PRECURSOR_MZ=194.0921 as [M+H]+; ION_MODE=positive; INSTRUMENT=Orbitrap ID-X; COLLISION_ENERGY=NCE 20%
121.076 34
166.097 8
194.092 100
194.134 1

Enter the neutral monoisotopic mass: 193.0851
Formulas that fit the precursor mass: C9H11N3O2 (-1.6 ppm)
Formula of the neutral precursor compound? C9H11N3O2
What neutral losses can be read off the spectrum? CO (carbon monoxide) to 166.097
Compound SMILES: O=C(O)c1cc(N2CCCC2)ncn1
Name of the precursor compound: 6-(pyrrolidin-1-yl)pyrimidine-4-carboxylic acid
